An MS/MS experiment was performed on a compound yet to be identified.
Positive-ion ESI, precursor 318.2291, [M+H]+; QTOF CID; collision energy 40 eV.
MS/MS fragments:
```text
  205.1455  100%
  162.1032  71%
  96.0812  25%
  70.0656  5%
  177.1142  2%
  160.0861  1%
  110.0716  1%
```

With [M+H]+ as the ion type, we get M = 318.2291 - 1.0073 = 317.2218.
The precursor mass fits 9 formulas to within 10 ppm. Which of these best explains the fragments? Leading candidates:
C17H27N5O +0.8 ppm, 100%
C14H28FN5O2 -2.8 ppm, 99%
C15H32N3O2P -4.4 ppm, 65%
Tie-break: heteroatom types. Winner C17H27N5O (+0.8 ppm, RDBE 7); runner-up C14H28FN5O2 needs more element kinds.
Interpreting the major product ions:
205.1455 C11H17N4+, loss of C6H11NO
162.1032 C9H12N3+, loss of C8H16N2O
96.0812 C6H10N+, loss of C11H18N4O
70.0656 C4H8N+, loss of C13H20N4O
Cleavage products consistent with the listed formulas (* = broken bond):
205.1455 *CN1CCC(c2n[nH]c(C3CC3)n2)CC1
96.0812 *CN1CCC(*)CC1
70.0656 *CN(*)C1CC1
Answer: N-cyclopropyl-2-[4-(5-cyclopropyl-1H-1,2,4-triazol-3-yl)piperidin-1-yl]-N-ethylacetamide; C17H27N5O; CCN(C(=O)CN1CCC(c2n[nH]c(C3CC3)n2)CC1)C1CC1
